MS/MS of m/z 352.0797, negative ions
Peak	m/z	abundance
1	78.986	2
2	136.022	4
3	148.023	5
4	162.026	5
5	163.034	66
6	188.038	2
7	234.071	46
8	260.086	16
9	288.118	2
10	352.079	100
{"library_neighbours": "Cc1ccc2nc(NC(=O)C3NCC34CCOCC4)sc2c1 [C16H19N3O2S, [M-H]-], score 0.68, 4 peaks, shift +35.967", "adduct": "[M-H]-", "formula": "C15H19N3O3S2", "precursor_ion": "C15H18N3O3S2-", "fragments": "260.086 C13H14N3OS-, 234.071 C11H12N3OS-, 163.034 C8H7N2S-, 162.026 C8H6N2S-, 148.023 C8H6NS-, 136.022 C7H6NS-", "groups": "amide, sulfone, tertiary amine, benzene ring, thiazole", "smiles": "Cc1ccc2nc(NC(=O)CN(C)C3CCS(=O)(=O)C3)sc2c1", "instrument": "Bruker timsTOF Pro 2", "collision_energy": "20/40/60 eV combined", "ccs": "185.8"}
